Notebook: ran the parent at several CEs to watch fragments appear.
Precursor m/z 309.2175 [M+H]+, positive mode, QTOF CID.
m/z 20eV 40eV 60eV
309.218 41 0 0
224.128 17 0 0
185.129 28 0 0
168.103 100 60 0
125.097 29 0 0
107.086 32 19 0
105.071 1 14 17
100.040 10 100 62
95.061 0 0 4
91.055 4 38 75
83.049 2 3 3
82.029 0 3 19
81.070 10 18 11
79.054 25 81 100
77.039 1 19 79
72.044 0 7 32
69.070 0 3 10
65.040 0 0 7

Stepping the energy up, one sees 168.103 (C9H14NO2+) lose its lead to 79.054 (C6H7+).
Formula	C17H28N2O3
Smiles	O=C(CCC(=O)NC1CCOC(C2CC2)C1)NC1CCCC1
